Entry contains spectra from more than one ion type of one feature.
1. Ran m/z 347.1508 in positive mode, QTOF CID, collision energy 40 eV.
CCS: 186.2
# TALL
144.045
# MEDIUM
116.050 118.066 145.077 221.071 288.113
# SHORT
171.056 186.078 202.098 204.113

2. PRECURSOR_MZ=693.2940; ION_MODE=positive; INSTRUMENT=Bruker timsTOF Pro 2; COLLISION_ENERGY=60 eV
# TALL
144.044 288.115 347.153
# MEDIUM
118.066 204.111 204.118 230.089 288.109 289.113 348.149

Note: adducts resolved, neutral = 346.1435 from 347.1508 as [M+H]+, 346.1434 from 693.2940 as [2M+H]+.
{"formula": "C20H18N4O2", "fragments": "from the [M+H]+ precursor, 288.113 C18H14N3O+; 145.077 C9H9N2+; 144.045 C9H6NO+; 118.066 C8H8N+; 116.050 C8H6N+", "smiles": "c1cc2ccc(C(=O)Nc3ccc4ccn(CC(=O)NC)c4c3)cc2[nH]1"}
